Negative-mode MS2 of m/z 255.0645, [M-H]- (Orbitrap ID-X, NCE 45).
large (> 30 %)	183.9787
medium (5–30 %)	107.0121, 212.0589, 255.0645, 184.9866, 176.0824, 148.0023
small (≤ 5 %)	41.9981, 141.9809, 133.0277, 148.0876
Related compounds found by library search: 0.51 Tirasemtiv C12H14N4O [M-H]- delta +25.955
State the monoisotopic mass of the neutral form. 256.0727
Formula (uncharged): C10H13ClN4O2
Peak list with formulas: 184.9866 C5H2ClN4O2-, 183.9787 C5HClN4O2-, 148.0023 C5N4O2-
Assigned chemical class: Imidazopyrimidines / Purines and purine derivatives
Putative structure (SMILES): c1(=O)[nH]c(=O)n(CCCCC)c2nc(Cl)[nH]c12
